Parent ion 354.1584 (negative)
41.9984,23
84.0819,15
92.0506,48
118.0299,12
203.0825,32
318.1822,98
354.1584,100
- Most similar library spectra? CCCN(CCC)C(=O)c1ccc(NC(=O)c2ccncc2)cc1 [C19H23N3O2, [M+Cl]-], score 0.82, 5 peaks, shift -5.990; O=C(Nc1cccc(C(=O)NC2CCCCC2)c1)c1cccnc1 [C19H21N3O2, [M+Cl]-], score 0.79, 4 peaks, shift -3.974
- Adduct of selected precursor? [M+Cl]-
- Assigned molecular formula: C17H25N3O3
- Give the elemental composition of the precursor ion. C17H25ClN3O3-
- Assigned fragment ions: 318.1822 C17H24N3O3-, 203.0825 C11H11N2O2-, 118.0299 C7H4NO-, 92.0506 C6H6N-, 84.0819 C5H10N-, 41.9984 CNO-
- Losses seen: ClH (hydrogen chloride) to 318.1822
- What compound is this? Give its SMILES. CCCNC(=O)c1cccc(NC(=O)N2CCOCC(C)C2)c1
- Instrument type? Orbitrap ID-X, MSn scans merged into one pseudo-MS2
- Which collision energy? merged NCE 15/20/40/60
